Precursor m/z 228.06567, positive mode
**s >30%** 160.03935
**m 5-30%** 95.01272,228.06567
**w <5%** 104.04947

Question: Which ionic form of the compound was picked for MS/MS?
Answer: [M+H-H2O]+
Question: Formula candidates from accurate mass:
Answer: C13H11NO4 (+0.6 ppm), C6H17ClN3O3P (-2.6 ppm), C8H14F3NO2S (-3.2 ppm), C7H17Cl2N3O2 (-3.4 ppm), C14H7N5 (-4.8 ppm); 10 CHNOPSFCl formulas within 5 ppm
Question: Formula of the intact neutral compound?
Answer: C13H11NO4
Question: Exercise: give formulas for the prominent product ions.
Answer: 160.03935 C9H6NO2+, 95.01272 C5H3O2+
Question: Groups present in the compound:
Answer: carboxylic acid, amide, benzene ring, furan
Question: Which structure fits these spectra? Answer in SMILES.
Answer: Cc1cccc(C(=O)O)c1NC(=O)c1ccco1
Question: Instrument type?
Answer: Orbitrap ID-X
Question: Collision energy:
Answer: NCE 30%
